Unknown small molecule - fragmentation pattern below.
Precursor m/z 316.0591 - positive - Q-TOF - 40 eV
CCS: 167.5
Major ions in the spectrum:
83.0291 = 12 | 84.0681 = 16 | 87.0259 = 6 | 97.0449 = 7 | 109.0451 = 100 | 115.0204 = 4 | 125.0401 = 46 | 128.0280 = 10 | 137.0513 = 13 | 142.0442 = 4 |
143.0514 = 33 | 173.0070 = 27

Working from [M+H]+: M = 316.0591 - 1.0073 = 315.0518 Da.
Elemental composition C12H14FN3O2S2 (+2.1 ppm, RDBE 7), picked from 66 formulas within 10 ppm.
Product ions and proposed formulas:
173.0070 C7H6FO2S+, loss of C5H9N3S
128.0280 C4H6N3S+, loss of C8H9FO2S
109.0451 C7H6F+, loss of C5H9N3O2S2; fluorobenzyl
97.0449 C6H6F+, loss of C6H9N3O2S2
Fragment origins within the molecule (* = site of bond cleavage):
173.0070 *S(=O)(=O)c1ccc(C)cc1F
109.0451 *c1ccc(C)cc1F
97.0449 *c1ccc(*)c(F)c1
The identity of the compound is Cc1ccc(S(=O)(=O)Nc2nnc(C(C)C)s2)c(F)c1, formula C12H14FN3O2S2.
